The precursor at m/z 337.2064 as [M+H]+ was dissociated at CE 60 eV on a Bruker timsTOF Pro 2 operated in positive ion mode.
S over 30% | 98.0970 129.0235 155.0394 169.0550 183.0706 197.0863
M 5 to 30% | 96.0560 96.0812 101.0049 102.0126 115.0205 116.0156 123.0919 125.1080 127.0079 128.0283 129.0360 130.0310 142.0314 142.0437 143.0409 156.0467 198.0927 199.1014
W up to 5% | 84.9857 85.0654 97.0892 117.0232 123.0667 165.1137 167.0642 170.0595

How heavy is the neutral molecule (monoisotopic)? 336.1984
Formula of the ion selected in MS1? C17H29N4OS+
Major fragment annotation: 199.1014 C8H15N4S+, 197.0863 C8H13N4S+, 183.0706 C7H11N4S+, 169.0550 C6H9N4S+, 165.1137 C8H13N4+, 98.0970 C6H12N+, 97.0892 C6H11N+, 96.0812 C6H10N+
m/z 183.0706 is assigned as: C7H11N4S+
Mass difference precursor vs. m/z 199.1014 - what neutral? C9H14O
Formula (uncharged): C17H28N4OS
Ring/double-bond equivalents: 6
What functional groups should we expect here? aniline nitrogen; thioether; piperidine
Any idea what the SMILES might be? C=C(C)CSc1nnc(N2CCC(C)CC2)n1CC1CCCO1
